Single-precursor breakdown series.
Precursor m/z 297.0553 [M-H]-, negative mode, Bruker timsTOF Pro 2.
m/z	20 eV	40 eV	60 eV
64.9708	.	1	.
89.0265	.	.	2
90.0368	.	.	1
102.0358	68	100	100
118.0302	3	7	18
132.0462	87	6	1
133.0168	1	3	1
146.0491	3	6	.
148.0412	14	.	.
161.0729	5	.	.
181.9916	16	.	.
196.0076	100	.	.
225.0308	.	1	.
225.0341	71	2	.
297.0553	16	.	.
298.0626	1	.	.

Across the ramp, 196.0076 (C8H6NO3S-) is the base peak at the low end and 102.0358 (C7H4N-) at the high end.
Question: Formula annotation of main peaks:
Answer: 225.0341 C9H9N2O3S-; 196.0076 C8H6NO3S-; 181.9916 C7H4NO3S-; 132.0462 C8H6NO-; 118.0302 C7H4NO-; 102.0358 C7H4N-
Question: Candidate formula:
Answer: C12H14N2O5S
Question: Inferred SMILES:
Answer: COc1cc(C#N)ccc1S(=O)(=O)N(C)C(C)C(=O)O
